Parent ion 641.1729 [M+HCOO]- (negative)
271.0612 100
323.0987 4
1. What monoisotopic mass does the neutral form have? 596.1741
2. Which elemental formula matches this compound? C27H32O15
3. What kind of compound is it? Naphthopyrans
4. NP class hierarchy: Polyketides; Xanthones; Methyl xanthones
5. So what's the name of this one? Isorubrofusarin-6-O-|A-gentiobioside
6. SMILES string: COc1cc(OC2OC(COC3OC(CO)C(O)C(O)C3O)C(O)C(O)C2O)c2c(c1)cc(O)c1c(=O)cc(C)oc12
7. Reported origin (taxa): Senna tora, Senna obtusifolia
8. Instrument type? Orbitrap ID-X
9. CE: 20% (normalized)
